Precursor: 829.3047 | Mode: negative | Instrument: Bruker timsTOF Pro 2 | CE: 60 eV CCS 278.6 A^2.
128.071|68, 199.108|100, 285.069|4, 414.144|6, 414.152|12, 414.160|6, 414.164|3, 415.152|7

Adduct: [2M-H]-
Formula: C21H25N3O4S
Fragments: 199.108 C9H15N2O3-, 128.071 C6H10NO2-
Groups: carboxylic acid; amide; benzene ring; piperidine; thiazole
Smiles: Cc1ccc(-c2nc(CC(=O)N(C)CC(=O)N3CCC(C(=O)O)CC3)cs2)cc1
